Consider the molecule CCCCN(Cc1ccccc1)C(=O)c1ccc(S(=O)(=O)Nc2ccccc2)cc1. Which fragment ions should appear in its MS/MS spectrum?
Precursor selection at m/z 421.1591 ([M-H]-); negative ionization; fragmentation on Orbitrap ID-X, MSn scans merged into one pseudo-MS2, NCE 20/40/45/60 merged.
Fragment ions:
strong (>30%): 237.1026 421.1574
medium (5-30%): 41.9983 92.0505 166.0661 167.0739 168.0818 223.0872 287.0486 357.1956
weak (<5%): 91.0426 231.0354
